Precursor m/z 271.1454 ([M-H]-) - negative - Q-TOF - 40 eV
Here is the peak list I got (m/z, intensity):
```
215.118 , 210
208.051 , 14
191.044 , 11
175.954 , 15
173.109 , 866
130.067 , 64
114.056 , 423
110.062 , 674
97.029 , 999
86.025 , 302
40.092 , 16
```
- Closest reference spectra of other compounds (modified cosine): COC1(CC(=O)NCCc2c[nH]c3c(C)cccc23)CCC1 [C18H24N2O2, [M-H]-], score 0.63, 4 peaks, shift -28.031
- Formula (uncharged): C16H20N2O2
- State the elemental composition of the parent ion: C16H19N2O2-
- What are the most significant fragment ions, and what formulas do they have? 173.109 C11H13N2-, 114.056 C5H8NO2-, 110.062 C6H8NO-, 97.029 C5H5O2-, 86.025 C3H4NO2-
- What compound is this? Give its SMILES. c12cccc(C)c1[nH]cc2CCNC(=O)C1(O)CCC1
